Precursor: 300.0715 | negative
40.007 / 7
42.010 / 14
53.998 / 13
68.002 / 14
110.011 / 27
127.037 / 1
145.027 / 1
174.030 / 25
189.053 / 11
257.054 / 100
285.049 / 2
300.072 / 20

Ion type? [M-H]-. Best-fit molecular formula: C11H10F3N5O2. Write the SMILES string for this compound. COC(C(=O)Nc1nn[nH]n1)c1ccccc1C(F)(F)F. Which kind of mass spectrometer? Orbitrap ID-X, MSn scans merged into one pseudo-MS2. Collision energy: stepped or merged NCE 20/30/40/60.
